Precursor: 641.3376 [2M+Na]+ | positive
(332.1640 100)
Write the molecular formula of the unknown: C17H24FNO3. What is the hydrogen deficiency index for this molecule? 6. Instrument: Bruker timsTOF Pro 2. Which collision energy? 40 eV. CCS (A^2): 263.7.
